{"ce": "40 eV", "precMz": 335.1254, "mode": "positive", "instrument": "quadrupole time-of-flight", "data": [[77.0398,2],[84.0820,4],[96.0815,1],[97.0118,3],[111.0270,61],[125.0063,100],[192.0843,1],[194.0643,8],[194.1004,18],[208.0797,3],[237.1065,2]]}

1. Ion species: [M+H]+
2. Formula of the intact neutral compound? C17H22N2OS2
3. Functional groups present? amide; tertiary amine; piperidine; thiophene
4. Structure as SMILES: Cc1ccc(C(=O)NC2CCN(CCc3cccs3)CC2)s1
